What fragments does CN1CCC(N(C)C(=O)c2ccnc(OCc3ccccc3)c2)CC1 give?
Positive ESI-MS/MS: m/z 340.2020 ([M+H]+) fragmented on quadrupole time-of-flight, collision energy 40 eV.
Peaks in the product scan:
strong (>30%): 98.097
medium (5-30%): 70.066 91.055
weak (<5%): 96.081
